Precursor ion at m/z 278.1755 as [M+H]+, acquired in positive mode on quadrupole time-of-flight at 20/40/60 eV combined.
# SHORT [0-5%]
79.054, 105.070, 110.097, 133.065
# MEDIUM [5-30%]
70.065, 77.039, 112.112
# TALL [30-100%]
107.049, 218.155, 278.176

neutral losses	C2H4O2 (acetic acid) to 218.155
formula	C16H23NO3
smiles	O=C(O)CCN1CCC(CCc2ccc(O)cc2)CC1
name	3-{4-[2-(4-hydroxyphenyl)ethyl]piperidin-1-yl}propanoic acid
